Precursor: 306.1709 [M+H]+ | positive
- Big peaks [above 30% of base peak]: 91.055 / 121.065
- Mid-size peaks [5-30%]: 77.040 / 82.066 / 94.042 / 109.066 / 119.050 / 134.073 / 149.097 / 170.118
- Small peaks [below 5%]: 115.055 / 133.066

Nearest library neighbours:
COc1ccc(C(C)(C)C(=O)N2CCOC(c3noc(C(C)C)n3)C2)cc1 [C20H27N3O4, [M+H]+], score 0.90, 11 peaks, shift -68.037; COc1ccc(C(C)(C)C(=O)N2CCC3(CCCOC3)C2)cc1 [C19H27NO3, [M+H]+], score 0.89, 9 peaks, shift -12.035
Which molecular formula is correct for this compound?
C17H23NO4
Structure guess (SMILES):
COc1ccc(C(C)(C)C(=O)N2CCC(C(=O)O)CC2)cc1
Putative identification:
1-[2-(4-methoxyphenyl)-2-methylpropanoyl]piperidine-4-carboxylic acid
Which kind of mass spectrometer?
Bruker timsTOF Pro 2
Collision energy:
60 eV
Collision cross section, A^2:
171.8
